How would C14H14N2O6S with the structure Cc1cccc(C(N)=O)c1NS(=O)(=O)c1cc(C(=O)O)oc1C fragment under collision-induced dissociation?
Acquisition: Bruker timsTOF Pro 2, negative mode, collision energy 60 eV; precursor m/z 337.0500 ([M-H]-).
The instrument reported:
159.056 13
131.062 100 C8H7N2-
106.066 16 C7H8N-
81.034 23 C5H5O-
80.026 6 C5H4O-
79.981 2 H2NO2S-
63.963 17 O2S-
